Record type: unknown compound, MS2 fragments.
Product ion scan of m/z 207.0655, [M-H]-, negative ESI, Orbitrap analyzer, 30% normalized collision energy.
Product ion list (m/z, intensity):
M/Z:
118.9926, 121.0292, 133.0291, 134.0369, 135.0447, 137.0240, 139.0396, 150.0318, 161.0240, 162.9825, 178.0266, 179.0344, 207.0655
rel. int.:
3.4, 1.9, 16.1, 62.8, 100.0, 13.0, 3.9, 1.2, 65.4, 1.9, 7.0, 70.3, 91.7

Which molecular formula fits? C11H12O4
Compound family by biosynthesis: Shikimates and Phenylpropanoids; Phenylpropanoids (C6-C3); Cinnamic acids and derivatives
Identified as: Ethyl caffeate
2D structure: c1cc(O)c(O)cc1C=CC(=O)OCC
